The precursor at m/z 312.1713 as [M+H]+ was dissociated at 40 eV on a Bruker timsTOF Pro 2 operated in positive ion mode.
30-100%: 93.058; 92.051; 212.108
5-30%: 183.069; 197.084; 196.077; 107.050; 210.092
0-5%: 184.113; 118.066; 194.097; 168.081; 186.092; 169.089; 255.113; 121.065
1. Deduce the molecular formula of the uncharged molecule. C18H21N3O2
2. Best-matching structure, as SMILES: C(=O)(NCC=C)NC(C)c1cccc(OCc2ccccn2)c1
3. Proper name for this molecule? 3-(prop-2-en-1-yl)-1-(1-{3-[(pyridin-2-yl)methoxy]phenyl}ethyl)urea
